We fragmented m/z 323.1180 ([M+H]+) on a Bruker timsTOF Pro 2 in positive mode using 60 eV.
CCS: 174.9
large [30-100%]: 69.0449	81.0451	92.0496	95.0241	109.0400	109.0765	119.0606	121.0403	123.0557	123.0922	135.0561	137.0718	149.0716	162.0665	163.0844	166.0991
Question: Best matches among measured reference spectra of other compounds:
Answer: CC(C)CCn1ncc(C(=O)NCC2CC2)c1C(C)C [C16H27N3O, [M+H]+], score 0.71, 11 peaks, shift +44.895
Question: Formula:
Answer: C14H18N4O3S
Question: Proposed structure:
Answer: CCn1cc(C(=O)NCc2nc(C(=O)O)cs2)c(C(C)C)n1
